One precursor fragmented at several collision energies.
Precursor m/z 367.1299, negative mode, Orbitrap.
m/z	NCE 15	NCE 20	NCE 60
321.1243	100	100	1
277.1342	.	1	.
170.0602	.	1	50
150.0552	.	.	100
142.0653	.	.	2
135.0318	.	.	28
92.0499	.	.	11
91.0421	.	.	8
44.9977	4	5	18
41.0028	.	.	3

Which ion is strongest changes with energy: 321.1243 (C19H17N2O3-) at the low end, 150.0552 (C8H8NO2-) at the high end.
ADDUCT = [M+HCOO]-
FORMULA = C19H18N2O3
SMILES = COC(=O)c1cccc(NC(=O)CCc2cccc3[nH]ccc23)c1
NAME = METHYL 3-[3-(1H-INDOL-4-YL)PROPANAMIDO]BENZOATE
